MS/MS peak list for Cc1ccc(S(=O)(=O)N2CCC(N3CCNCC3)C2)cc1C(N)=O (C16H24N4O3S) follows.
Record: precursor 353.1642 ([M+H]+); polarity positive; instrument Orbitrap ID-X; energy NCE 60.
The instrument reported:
44.0496 38 C2H6N+
56.0496 28 C3H6N+
68.0495 43 C4H6N+
69.0573 34 C4H7N+
70.0652 27 C4H8N+
79.0543 34 C6H7+
84.0683 30 C4H8N2+
85.0761 27 C4H9N2+
87.0918 83 C4H11N2+
106.0652 100 C7H8N+
117.0336 29 C8H5O+
125.0599 25
125.1075 38 C7H13N2+
134.0602 61 C8H8NO+
135.0442 28
152.0708 72
